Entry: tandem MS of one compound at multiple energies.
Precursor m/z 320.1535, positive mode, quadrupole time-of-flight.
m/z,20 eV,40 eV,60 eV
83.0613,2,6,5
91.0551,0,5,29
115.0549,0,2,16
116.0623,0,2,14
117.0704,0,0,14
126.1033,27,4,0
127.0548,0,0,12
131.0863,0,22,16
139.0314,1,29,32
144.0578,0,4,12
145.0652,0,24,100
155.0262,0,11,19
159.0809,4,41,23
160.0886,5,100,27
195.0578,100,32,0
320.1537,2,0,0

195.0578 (C11H12ClO+) is most intense at low collision energy but is overtaken by 145.0652 (C10H9O+) at high collision energy.
ADDUCT	[M+H]+
FRAGMENTS	195.0578 C11H12ClO+; 159.0809 C11H11O+; 155.0262 C8H8ClO+; 145.0652 C10H9O+; 139.0314 C8H8Cl+; 131.0863 C10H11+; 127.0548 C10H7+; 126.1033 C6H12N3+
FORMULA	C17H22ClN3O
SMILES	c1(C)cnn(CCNC2CCCOc3c(Cl)cc(C)cc32)c1
